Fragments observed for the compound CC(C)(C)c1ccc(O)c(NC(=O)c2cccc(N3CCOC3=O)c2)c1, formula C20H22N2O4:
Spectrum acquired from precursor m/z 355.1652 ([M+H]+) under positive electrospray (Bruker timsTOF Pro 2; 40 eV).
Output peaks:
# tall, >30%
190.0507 162.0557
# medium, 5-30%
91.0548 134.0606 106.0658
# short, <5%
118.0654 117.0574
Ion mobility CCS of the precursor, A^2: 191.4
